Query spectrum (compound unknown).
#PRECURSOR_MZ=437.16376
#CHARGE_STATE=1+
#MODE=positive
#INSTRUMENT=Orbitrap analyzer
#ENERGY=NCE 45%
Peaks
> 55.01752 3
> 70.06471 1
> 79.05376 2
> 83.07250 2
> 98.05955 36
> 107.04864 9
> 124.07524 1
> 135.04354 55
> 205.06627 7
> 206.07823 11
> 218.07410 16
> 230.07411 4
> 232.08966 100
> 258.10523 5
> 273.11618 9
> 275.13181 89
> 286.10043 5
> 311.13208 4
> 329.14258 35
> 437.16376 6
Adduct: [M+H]+
Neutral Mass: 436.1569
Precursor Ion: C23H25N4O3S+
Fragments: 329.14258 C17H21N4OS+; 275.13181 C14H19N4S+; 232.08966 C12H14N3S+; 135.04354 C8H7O2+; 98.05955 C5H8NO+
Formula: C23H24N4O3S
Rdbe: 14
Groups: amide; aniline nitrogen; benzene ring; pyridine; piperazine; thiazole
Name: 1-(2,3-DIHYDRO-1,4-BENZODIOXINE-2-CARBONYL)-4-[5-(4-ETHYL-1,3-THIAZOL-2-YL)PYRIDIN-2-YL]PIPERAZINE
Smiles: CCc1csc(-c2ccc(N3CCN(C(=O)C4COc5ccccc5O4)CC3)nc2)n1
